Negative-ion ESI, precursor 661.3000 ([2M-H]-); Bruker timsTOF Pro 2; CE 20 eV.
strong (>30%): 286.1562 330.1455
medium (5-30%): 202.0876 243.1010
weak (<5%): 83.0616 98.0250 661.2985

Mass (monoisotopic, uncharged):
331.1532
Which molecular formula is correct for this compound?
C17H21N3O4
Exercise: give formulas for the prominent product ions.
330.1455 C17H20N3O4-; 286.1562 C16H20N3O2-; 202.0876 C12H12NO2-
Functional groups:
carboxylic acid; amide; benzene ring
Which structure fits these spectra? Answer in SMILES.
CC(C)c1noc(CCC(=O)Nc2ccc(C(C)C(=O)O)cc2)n1
